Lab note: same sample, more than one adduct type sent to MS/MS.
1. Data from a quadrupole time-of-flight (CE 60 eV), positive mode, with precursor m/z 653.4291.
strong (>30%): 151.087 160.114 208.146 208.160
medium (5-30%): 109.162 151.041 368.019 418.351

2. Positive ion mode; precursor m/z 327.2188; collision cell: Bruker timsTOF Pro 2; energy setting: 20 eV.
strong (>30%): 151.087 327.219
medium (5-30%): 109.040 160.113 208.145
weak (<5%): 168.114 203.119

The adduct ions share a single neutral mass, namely 326.2109 from 653.4291 as [2M+H]+; 326.2115 from 327.2188 as [M+H]+.
FORMULA	C19H26N4O
FRAGMENTS	from the [2M+H]+ precursor, 208.146 C11H18N3O+, 151.087 C8H11N2O+
SMILES	Cc1c(C(=O)N2Cc3ccccc3N(C)CC2C)cnn1C(C)C
